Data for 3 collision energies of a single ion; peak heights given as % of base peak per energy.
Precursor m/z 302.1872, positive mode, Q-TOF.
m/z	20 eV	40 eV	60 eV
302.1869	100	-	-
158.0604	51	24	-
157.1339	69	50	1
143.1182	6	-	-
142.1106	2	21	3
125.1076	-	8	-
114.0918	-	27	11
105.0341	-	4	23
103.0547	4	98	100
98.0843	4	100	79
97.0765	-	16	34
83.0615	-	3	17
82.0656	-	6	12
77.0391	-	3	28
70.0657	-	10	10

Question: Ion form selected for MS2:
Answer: [M+H]+
Question: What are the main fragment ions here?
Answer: 158.0604 C10H8NO+, 157.1339 C8H17N2O+, 142.1106 C7H14N2O+, 114.0918 C6H12NO+, 98.0843 C5H10N2+, 97.0765 C5H9N2+, 83.0615 C4H7N2+, 82.0656 C5H8N+
Question: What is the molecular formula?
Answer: C17H23N3O2
Question: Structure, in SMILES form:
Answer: C(CN1CCN(Cc2nc(-c3ccccc3)co2)CC1)OC
